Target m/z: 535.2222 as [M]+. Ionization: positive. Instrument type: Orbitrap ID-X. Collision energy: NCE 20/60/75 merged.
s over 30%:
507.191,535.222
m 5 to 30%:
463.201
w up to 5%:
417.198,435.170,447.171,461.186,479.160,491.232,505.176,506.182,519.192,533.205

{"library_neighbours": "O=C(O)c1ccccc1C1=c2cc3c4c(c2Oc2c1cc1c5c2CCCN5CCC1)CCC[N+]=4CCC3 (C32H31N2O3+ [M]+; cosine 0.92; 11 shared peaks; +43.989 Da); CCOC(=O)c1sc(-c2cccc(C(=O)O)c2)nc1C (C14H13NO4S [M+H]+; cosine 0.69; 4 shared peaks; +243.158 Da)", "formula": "C33H31N2O5+", "fragments": "507.191 C31H27N2O5+; 491.232 C32H31N2O3+; 463.201 C30H27N2O3+", "class": "1-benzopyrans", "smiles": "O=C(O)c1ccc(C2=c3cc4c5c(c3Oc3c2cc2c6c3CCCN6CCC2)CCC[N+]=5CCC4)c(C(=O)O)c1"}
